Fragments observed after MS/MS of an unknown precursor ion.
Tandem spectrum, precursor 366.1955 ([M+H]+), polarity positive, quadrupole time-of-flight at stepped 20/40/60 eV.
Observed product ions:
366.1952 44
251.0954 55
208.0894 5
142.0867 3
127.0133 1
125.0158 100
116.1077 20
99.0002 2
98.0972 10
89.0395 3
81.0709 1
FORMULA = C19H28ClN3O2
SMILES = CC(O)C1CCN(C(=O)NC2CCN(Cc3ccc(Cl)cc3)CC2)C1
NAME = N-{1-[(4-chlorophenyl)methyl]piperidin-4-yl}-3-(1-hydroxyethyl)pyrrolidine-1-carboxamide
